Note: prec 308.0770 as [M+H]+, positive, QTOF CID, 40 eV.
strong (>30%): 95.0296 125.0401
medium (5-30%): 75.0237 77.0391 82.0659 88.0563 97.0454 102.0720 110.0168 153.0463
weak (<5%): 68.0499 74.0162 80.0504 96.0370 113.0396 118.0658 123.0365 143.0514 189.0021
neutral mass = 307.0690
precursor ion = C12H16F2NO4S+
diagnostic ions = 77.0391 = phenyl
formula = C12H15F2NO4S
smiles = COc1cc(S(=O)(=O)N2CC(F)CC2CO)ccc1F
